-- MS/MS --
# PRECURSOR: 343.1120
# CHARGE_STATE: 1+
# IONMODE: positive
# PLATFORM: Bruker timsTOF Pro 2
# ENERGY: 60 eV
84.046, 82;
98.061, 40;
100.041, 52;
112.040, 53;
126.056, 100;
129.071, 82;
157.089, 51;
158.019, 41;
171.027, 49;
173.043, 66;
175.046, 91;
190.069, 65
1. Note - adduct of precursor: [M+H]+
2. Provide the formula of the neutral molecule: C18H18N2O3S
3. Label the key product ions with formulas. 190.069 C11H12NS+; 175.046 C10H9NS+; 173.043 C11H9S+; 171.027 C11H7S+; 126.056 C6H8NO2+; 112.040 C5H6NO2+; 100.041 C4H6NO2+; 84.046 C4H6NO+
4. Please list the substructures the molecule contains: amide; imide; benzene ring; thiophene
5. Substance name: 3-(2,5-dioxopyrrolidin-1-yl)-N-[3-(3-methylthiophen-2-yl)phenyl]propanamide
6. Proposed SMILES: Cc1ccsc1-c1cccc(NC(=O)CCN2C(=O)CCC2=O)c1
